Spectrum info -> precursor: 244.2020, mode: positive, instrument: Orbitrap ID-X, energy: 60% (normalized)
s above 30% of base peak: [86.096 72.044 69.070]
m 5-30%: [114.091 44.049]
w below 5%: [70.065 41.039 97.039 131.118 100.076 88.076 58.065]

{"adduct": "[M+H]+", "formula": "C12H25N3O2", "fragments": "114.091 C6H12NO+; 86.096 C5H12N+; 72.044 C3H6NO+; 70.065 C4H8N+; 69.070 C5H9+; 44.049 C2H6N+", "smiles": "CCC(C)C(N)C(=O)NCCN1CCOCC1", "name": "(2S,3S)-2-Amino-3-methyl-N-(2-morpholinoethyl)pentanamide"}
